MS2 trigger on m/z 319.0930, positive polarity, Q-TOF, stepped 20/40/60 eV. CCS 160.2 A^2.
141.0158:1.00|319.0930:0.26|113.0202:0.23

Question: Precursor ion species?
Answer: [M+H]+
Question: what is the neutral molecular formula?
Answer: C13H16F2N2O3S
Question: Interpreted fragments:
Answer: 113.0202 C6H3F2+
Question: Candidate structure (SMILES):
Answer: S(C)(=O)(=O)N1CCCN(C(=O)c2ccc(F)cc2F)CC1
